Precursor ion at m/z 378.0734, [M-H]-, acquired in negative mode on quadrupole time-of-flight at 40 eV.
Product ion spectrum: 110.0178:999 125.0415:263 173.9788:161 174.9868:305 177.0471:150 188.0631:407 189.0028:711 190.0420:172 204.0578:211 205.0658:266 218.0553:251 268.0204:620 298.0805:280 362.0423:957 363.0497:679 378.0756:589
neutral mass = 379.0802
precursor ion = C17H14F2N3O3S-
fragments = 363.0497 C16H11F2N3O3S-, 362.0423 C16H10F2N3O3S-, 268.0204 C10H7FN3O3S-, 189.0028 C7H6FO3S-, 188.0631 C10H7FN3-, 174.9868 C6H4FO3S-
formula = C17H15F2N3O3S
smiles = COc1cc(S(=O)(=O)Nc2ccnn2Cc2ccc(F)cc2)ccc1F
name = 4-fluoro-N-{1-[(4-fluorophenyl)methyl]-1H-pyrazol-5-yl}-3-methoxybenzene-1-sulfonamide
